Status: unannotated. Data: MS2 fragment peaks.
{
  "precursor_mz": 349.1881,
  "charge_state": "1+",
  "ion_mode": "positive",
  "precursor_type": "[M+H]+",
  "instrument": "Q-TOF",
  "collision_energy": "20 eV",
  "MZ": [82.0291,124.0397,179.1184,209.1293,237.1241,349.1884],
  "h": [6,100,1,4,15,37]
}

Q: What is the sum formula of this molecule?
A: C17H24N4O4
Q: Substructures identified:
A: amide
Q: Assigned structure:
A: Cc1noc(C)c1C(=O)NC(c1nc(C(C)C)no1)C1CCOCC1
